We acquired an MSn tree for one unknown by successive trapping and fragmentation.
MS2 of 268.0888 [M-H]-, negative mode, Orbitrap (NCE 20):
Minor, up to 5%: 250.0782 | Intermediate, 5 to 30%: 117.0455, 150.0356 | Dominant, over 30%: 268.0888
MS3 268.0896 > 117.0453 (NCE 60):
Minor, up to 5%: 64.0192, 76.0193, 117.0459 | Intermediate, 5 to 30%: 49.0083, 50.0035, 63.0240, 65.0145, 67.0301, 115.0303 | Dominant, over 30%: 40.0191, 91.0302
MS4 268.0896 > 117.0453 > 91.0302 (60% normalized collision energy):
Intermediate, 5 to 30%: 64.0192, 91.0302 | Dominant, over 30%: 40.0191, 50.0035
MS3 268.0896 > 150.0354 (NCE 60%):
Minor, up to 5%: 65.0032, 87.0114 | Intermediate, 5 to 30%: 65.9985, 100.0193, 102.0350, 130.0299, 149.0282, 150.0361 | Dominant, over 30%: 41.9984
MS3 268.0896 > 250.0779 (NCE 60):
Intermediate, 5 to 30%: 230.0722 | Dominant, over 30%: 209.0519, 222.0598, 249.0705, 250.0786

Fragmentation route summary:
C15H11FN3O- -(C8H6FNO)-> C7H5N2- -(C2H2)-> C5H3N2-
C15H11FN3O- -(H2O)-> C15H9FN3-
1. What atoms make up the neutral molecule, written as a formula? C15H12FN3O
2. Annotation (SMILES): Cc1cc(F)ccc1NC(=O)c1ccc2nccn2c1
